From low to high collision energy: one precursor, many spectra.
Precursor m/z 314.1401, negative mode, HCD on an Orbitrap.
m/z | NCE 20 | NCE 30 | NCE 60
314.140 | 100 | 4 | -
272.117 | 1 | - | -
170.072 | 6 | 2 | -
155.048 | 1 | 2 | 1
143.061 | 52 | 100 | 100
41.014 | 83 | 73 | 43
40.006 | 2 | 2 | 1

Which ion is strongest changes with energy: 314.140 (C19H16N5-) at the low end, 143.061 (C9H7N2-) at the high end.
ADDUCT: [M-H]-
FRAGMENTS: 143.061 C9H7N2-, 41.014 CHN2-
FORMULA: C19H17N5
SMILES: CC(N=C(NC#N)Nc1cccc2ncccc12)c1ccccc1
